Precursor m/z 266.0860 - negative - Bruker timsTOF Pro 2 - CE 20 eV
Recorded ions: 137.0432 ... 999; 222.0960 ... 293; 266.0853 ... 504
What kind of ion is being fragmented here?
[M-H]-
Top-ranked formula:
C13H17NO3S
Precursor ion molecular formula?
C13H16NO3S-
Which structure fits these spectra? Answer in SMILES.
Cc1ccc(C2C(C(=O)O)CC(=O)N2C(C)C)s1
